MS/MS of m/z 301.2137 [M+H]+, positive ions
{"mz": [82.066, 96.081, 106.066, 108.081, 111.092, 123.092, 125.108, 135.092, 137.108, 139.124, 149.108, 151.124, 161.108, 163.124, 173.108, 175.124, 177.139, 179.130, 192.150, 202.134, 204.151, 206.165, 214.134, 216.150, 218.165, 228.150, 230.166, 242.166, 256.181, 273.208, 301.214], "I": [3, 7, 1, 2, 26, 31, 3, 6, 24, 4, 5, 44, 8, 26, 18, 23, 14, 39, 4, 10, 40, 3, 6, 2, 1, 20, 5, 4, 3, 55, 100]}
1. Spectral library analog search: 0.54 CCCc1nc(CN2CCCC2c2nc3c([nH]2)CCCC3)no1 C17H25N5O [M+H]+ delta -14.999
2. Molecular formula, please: C16H24N6
3. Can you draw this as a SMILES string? CCn1nncc1CN1CCCC1c1nc2c([nH]1)CCCC2
4. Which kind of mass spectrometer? Bruker timsTOF Pro 2
5. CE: 20 eV
6. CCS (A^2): 168.8
